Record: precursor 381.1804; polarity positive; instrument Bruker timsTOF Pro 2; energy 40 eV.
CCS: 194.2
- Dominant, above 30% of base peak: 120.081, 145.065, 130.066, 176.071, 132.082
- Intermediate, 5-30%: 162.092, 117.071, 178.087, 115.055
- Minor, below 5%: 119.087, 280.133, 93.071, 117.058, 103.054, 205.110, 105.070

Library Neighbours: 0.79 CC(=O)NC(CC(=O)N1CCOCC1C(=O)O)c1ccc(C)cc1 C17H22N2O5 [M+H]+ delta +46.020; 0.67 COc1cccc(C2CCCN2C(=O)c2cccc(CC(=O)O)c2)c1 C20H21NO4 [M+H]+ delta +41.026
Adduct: [M+H]+
Formula: C22H24N2O4
Fragments: 176.071 C10H10NO2+; 145.065 C10H9O+; 132.082 C9H10N+; 130.066 C9H8N+; 120.081 C8H10N+
Groups: carboxylic acid, amide, benzene ring
Smiles: CC(=O)NC(CC(=O)N1Cc2ccccc2CC1C(=O)O)c1ccc(C)cc1
